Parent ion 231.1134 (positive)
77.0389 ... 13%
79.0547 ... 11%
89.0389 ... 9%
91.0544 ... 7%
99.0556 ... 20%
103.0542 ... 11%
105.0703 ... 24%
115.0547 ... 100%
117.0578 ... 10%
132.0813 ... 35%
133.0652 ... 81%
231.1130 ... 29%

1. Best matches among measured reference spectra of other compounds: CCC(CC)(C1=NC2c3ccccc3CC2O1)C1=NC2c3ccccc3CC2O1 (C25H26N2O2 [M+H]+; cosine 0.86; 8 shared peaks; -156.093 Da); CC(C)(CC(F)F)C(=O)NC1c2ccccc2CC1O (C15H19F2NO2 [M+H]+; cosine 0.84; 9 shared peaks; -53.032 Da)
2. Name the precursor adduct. [M+H-H2O]+
3. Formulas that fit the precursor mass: C13H16N2O3 (+2.4 ppm), C7H17N6O2P (+6.6 ppm), C11H13FN6 (-7.6 ppm), C8H16F4N2O2 (+7.6 ppm); 11 CHNOPSFCl formulas within 10 ppm
4. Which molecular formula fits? C13H16N2O3
5. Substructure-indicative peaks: 91.0544 = benzyl/tropylium, 77.0389 = phenyl
6. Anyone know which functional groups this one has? amide, alcohol, benzene ring
7. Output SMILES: CNC(=O)CC(=O)NC1c2ccccc2CC1O
8. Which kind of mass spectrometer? Bruker timsTOF Pro 2
9. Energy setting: stepped 20/40/60 eV
10. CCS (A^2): 149.8
